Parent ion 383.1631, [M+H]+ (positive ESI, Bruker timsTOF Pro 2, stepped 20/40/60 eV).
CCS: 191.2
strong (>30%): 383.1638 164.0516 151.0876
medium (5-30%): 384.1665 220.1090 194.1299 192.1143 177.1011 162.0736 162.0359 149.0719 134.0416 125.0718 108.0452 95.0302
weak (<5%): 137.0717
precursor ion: C19H20FN6O2+
formula: C19H19FN6O2
smiles: COc1ccnc(N2CCN(C(=O)c3cn(-c4ccc(F)cc4)nn3)CC2)c1
